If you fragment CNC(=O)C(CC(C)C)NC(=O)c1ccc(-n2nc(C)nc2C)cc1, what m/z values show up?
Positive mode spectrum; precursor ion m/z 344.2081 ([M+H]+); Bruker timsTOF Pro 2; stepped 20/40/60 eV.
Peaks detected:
strong (>30%): 173.0955 [C12H13O+] 285.1716 [C16H21N4O+] 344.2090 [C18H26N5O2+]
medium (5-30%): 217.1090 [C11H13N4O+] 243.1243 [C13H15N4O+]
weak (<5%): 172.0879 [C10H10N3+] 187.1110 241.1089 [C13H13N4O+]
